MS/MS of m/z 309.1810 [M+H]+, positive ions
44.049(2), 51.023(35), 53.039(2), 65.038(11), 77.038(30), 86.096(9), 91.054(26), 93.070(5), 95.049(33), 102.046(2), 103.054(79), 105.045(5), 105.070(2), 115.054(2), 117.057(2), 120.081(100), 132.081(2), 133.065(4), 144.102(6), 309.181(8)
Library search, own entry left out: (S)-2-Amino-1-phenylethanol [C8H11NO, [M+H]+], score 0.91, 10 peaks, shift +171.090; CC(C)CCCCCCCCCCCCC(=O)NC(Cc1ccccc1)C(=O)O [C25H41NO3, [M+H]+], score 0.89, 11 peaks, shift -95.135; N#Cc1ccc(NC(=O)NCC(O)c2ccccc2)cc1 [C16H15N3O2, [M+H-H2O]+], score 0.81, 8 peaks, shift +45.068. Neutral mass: 308.1736. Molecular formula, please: C16H24N2O4. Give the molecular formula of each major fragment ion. 120.081 C8H10N+, 103.054 C8H7+, 95.049 C6H7O+, 91.054 C7H7+, 86.096 C5H12N+, 77.038 C6H5+, 65.038 C5H5+, 51.023 C4H3+. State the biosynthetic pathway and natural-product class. Amino acids and Peptides > Small peptides. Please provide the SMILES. CC(C)CC(NC(=O)C(O)C(N)Cc1ccccc1)C(=O)O. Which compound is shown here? Bestatin. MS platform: Orbitrap ID-X, MSn scans merged into one pseudo-MS2. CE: merged NCE 20/30/40/60.
